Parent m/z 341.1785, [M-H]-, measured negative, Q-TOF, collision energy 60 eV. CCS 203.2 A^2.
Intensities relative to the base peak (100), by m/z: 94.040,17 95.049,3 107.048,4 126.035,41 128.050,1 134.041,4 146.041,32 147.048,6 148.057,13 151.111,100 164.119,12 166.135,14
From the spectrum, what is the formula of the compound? C19H23FN4O
Proposed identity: 2-(5-fluoro-1H-indol-3-yl)-N-[1-methyl-3-(3-methylbutyl)-1H-pyrazol-5-yl]acetamide
Report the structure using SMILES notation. CC(C)CCc1cc(NC(=O)Cc2c[nH]c3ccc(F)cc23)n(C)n1
